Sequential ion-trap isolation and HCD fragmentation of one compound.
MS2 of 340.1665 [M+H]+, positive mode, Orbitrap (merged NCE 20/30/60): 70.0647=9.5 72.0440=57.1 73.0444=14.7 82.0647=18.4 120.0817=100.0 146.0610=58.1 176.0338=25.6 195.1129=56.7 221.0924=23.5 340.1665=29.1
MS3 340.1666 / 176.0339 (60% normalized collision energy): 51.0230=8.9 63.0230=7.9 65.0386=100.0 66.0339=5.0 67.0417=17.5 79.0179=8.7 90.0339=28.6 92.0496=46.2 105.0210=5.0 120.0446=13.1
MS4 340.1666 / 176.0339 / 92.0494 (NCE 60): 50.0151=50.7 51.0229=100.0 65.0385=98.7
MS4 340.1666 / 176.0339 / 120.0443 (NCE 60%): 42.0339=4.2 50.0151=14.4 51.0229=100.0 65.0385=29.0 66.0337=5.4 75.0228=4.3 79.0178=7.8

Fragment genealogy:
C16H23FN3O4+, minus C7H17FN2O gives C9H6NO3+, minus C3O3 gives C6H6N+
C16H23FN3O4+, minus C7H17FN2O gives C9H6NO3+, minus C2O2 gives C7H6NO+
{"formula": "C16H22FN3O4", "smiles": "COc1cc(C(=O)N(C)C)ccc1NC(=O)N1CCC(F)(CO)C1"}
